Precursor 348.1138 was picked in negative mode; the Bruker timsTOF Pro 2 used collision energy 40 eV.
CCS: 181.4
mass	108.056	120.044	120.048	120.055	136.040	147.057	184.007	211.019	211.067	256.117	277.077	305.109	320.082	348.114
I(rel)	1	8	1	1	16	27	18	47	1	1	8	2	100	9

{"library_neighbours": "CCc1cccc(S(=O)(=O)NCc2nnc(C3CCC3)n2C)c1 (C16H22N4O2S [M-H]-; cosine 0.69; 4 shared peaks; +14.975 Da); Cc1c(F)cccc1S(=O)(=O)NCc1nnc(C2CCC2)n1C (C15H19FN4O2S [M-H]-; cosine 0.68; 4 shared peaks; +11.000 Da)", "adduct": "[M-H]-", "neutral_mass": "349.1209", "formula": "C15H19N5O3S", "rdbe": "9", "smiles": "Cn1c(CNS(=O)(=O)c2ccc(C(N)=O)cc2)nnc1C1CCC1"}
